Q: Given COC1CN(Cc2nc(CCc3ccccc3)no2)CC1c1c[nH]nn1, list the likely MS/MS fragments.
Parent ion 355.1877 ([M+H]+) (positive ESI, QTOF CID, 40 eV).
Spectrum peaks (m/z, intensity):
strong (>30%): 181.1092 [C8H13N4O+]
medium (5-30%): 149.0831 [C7H9N4+] 124.0765 122.0843 121.0768 94.0659 [C6H8N+] 92.0499 [C6H6N+]
weak (<5%): 138.0669 [C6H8N3O+] 112.0761 [C6H10NO+] 86.0605 [C4H8NO+] 80.0498 [C5H6N+]
